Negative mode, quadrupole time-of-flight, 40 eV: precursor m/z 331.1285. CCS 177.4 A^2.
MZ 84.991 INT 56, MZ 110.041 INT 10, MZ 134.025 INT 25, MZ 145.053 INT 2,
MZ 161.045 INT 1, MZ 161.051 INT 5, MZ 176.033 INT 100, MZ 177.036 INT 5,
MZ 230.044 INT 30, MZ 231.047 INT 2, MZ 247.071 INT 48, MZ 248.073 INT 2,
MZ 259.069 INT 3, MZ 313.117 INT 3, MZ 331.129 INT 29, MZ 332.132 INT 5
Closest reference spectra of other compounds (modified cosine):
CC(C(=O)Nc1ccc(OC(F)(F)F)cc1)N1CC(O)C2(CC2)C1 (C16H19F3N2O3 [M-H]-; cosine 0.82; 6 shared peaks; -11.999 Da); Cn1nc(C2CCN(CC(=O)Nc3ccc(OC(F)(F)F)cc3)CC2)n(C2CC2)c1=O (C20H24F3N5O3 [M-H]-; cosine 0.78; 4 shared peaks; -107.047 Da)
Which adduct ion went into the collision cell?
[M-H]-
Formula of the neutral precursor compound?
C15H19F3N2O3
Interpreted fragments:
259.069 C11H10F3N2O2-, 247.071 C10H10F3N2O2-, 230.044 C10H7F3NO2-, 176.033 C7H5F3NO-, 134.025 C7H4NO2-, 84.991 CF3O-
Which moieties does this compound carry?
amide; alcohol; tertiary amine; benzene ring; piperidine; trifluoromethyl
Output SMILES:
C(C)(C(=O)Nc1ccc(OC(F)(F)F)cc1)N1CCC(O)CC1
